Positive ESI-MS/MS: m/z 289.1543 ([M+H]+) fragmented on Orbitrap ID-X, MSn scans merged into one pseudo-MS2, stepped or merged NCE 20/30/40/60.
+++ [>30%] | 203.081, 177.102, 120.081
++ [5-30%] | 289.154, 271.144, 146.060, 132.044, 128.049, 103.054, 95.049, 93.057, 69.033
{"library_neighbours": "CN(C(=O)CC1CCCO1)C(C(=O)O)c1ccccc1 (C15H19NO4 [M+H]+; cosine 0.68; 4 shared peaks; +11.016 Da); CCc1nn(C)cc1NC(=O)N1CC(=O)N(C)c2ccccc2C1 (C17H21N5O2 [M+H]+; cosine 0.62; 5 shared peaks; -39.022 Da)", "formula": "C16H20N2O3", "precursor_ion": "C16H21N2O3+", "groups": "amide; lactam; benzene ring", "smiles": "C1(C)OCCC1C(=O)Nc1ccc2c(c1)C(=O)N(C)CC2"}
